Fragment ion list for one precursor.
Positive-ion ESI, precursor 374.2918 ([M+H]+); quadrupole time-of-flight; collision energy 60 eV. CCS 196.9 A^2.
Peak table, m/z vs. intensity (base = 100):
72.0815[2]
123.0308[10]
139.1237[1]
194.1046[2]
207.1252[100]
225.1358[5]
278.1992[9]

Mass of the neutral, [M+H]+ basis: 374.2918 - 1.0073 = 373.2845 Da
Against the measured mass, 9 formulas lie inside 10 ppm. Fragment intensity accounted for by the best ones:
C21H35N5O +1.0 ppm, 96%
C21H43NS2 +2.2 ppm, 3%
C16H35F4N5 +4.5 ppm, 2%
C20H39NO5 +4.6 ppm, 2%
C21H35N5O explains the most fragment signal, so it is taken as the formula (+1.0 ppm, 7 rings plus double bonds).
Assigned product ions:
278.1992 C14H24N5O+, loss of C7H12
207.1252 C10H15N4O+, loss of C11H21N
Assign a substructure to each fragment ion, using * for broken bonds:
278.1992 *n1c(C(=O)N2CCCC2)nnc1N1CCC(C)(CC)C1
207.1252 *C(=O)c1nnc(N2CCC(C)(CC)C2)n1*
Formula C21H35N5O - structure CCC1(C)CCN(c2nnc(C(=O)N3CCCC3)n2CC2CCC(C)C2)C1.
